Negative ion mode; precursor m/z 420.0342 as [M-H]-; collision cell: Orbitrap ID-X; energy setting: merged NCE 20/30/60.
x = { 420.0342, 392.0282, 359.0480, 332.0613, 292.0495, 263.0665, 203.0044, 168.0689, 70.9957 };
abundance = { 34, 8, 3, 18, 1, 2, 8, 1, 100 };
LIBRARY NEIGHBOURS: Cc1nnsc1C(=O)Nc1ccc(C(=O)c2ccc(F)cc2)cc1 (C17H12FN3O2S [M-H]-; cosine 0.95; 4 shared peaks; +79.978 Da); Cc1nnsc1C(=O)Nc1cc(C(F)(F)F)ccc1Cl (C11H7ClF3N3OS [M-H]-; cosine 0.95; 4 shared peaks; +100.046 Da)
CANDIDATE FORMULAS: C18H6ClF2N9 (+2.9 ppm), C10H17Cl2F4N3O6 (-3.7 ppm), C15H9F6N5OS (-4.1 ppm); 138 CHNOPSFCl formulas within 5 ppm
FORMULA: C15H9F6N5OS
FRAGMENTS: 203.0044 C5HF6N2-
CLASS: Benzenoids > Benzene and substituted derivatives > Anilides
SMILES: Cc1nnsc1C(=O)Nc1ccc(-n2nc(C(F)(F)F)cc2C(F)(F)F)cc1
